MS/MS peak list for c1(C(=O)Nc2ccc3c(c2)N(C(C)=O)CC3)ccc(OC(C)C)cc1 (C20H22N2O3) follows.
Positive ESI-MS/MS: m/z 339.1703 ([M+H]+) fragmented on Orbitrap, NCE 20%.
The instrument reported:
m=339.1700 h=999
m=297.1236 h=240
m=203.0815 h=88
m=177.1022 h=27
m=163.0752 h=70
m=121.0284 h=33
